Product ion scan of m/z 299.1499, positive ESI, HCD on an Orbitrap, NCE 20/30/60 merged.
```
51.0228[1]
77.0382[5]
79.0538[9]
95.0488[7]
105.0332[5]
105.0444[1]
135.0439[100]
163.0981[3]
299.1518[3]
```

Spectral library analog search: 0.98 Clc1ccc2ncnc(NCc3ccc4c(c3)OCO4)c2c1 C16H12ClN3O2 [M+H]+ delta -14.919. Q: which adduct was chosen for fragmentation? [M+H]+. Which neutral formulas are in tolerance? C16H18N4O2 (-1.2 ppm), C8H20ClFN8O (-2.1 ppm), C11H18F4N4O (+3.2 ppm), C15H22O6 (+3.3 ppm), C9H15FN10O (+4.0 ppm); 15 CHNOPSFCl formulas within 5 ppm. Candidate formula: C16H18N4O2. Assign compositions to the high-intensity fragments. 135.0439 C8H7O2+; 95.0488 C6H7O+; 79.0538 C6H7+. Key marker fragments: 135.0439 = methylenedioxybenzyl or methoxybenzoyl; 77.0382 = phenyl. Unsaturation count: 10. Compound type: Organoheterocyclic compounds > Diazinanes > Piperazines. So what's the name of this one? piribedil. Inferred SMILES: c1cnc(N2CCN(Cc3ccc4c(c3)OCO4)CC2)nc1.
